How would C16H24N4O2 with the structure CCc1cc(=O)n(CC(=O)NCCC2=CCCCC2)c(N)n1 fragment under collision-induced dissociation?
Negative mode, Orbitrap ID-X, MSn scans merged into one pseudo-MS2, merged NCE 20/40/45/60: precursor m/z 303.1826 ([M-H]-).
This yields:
# +++, above 30% of base peak
95.061 [C5H7N2-] 303.183 [C16H23N4O2-] 41.014
# ++, 5-30%
40.019 [C2H2N-] 80.038 40.007
